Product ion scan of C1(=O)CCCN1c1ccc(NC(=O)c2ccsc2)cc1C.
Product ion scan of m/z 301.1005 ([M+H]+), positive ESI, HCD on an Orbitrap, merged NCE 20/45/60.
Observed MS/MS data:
301.1007 97 C16H17N2O2S+
283.0907 4 C16H15N2OS+
217.0975 3 C12H13N2O2+
216.0481 3 C12H10NOS+
189.1025 24 C11H13N2O+
174.0917 3 C11H12NO+
132.0444 9 C8H6NO+
121.0760 3 C7H9N2+
110.9898 100 C5H3OS+
79.0210 8
69.0332 5 C4H5O+
62.0183 4
61.0105 2
